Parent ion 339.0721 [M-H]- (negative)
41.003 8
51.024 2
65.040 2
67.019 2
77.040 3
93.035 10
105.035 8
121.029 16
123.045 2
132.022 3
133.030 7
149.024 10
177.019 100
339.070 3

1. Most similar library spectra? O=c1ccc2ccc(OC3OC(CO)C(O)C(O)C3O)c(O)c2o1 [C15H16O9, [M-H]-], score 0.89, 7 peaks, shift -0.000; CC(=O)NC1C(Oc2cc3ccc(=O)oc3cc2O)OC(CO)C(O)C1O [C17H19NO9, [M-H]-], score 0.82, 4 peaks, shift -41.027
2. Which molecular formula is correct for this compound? C15H16O9
3. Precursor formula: C15H15O9-
4. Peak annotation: 177.019 C9H5O4-; 149.024 C8H5O3-; 133.030 C8H5O2-; 132.022 C8H4O2-; 41.003 C2HO-
5. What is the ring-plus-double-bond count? 8
6. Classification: Phenylpropanoids and polyketides > Coumarins and derivatives > Coumarin glycosides
7. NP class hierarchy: Shikimates and Phenylpropanoids / Coumarins
8. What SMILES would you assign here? O=c1ccc2ccc(O)c(OC3OC(CO)C(O)C(O)C3O)c2o1
9. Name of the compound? Daphnetin-8-glucoside
10. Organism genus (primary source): Daphne
11. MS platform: Orbitrap ID-X, MSn scans merged into one pseudo-MS2
12. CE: stepped or merged NCE 20/30/40/60
